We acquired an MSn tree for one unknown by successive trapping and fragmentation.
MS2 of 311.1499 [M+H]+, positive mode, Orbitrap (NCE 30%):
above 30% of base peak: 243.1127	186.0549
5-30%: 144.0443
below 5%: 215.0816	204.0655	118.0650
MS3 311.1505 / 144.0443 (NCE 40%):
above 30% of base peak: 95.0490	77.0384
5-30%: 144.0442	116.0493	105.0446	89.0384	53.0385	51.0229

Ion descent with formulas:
C17H19N4O2+, minus C8H13N3O gives C9H6NO+
What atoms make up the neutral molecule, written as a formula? C17H18N4O2. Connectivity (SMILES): Cc1onc(-c2ccccc2)c1C(=O)NCCCn1ccnc1.
